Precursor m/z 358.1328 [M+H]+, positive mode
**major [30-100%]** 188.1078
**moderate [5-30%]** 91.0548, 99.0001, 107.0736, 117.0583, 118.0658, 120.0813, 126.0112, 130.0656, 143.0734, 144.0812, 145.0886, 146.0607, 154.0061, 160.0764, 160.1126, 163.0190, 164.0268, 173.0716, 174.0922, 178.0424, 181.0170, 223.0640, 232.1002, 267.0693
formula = C19H20ClN3O2
groups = amide; lactam; aniline nitrogen; benzene ring; aryl chloride
smiles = Cc1ccccc1N1CCCC(Nc2ccc(Cl)c(C(N)=O)c2)C1=O
instrument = Bruker timsTOF Pro 2
collision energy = 60 eV
